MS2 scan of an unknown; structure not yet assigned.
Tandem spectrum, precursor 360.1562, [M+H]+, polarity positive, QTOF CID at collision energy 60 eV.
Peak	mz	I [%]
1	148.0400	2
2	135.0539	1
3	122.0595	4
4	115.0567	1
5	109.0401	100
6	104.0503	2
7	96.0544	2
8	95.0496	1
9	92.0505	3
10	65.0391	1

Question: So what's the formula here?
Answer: C18H21N3O5
Question: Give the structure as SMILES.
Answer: Cc1cc(C(=O)Nc2cccc(OCC(=O)O)c2)n(C2CCOCC2)n1
